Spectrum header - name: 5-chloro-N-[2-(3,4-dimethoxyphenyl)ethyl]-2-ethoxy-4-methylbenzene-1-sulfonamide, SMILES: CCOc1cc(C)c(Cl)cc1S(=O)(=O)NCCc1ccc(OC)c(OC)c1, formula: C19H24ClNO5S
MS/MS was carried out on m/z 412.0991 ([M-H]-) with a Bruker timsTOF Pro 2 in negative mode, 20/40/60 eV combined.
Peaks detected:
412.0999 100 C19H23ClNO5S-
384.0695 50 C17H19ClNO5S-
219.9836 43 C7H7ClNO3S-
121.0297 28 C7H5O2-
201.9730 19 C7H5ClNO2S-
141.0108 11 C7H6ClO-
136.0544 4
201.9685 3
155.9984 3
204.9744 2 C7H6ClO3S-
201.9783 2
Ion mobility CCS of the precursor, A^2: 197.7
